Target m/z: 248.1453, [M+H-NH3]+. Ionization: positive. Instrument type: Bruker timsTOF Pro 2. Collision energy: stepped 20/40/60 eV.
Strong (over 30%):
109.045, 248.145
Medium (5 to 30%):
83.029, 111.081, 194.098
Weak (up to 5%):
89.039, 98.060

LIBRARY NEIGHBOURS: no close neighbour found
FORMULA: C15H21FN2O
FRAGMENTS: 194.098 C11H13FNO+; 111.081 C7H11O+; 109.045 C7H6F+
GROUPS: amide; primary amine; benzene ring; aryl fluoride
SMILES: NCCCC(=O)N(Cc1ccccc1F)C1CCC1
NAME: 4-amino-N-cyclobutyl-N-[(2-fluorophenyl)methyl]butanamide
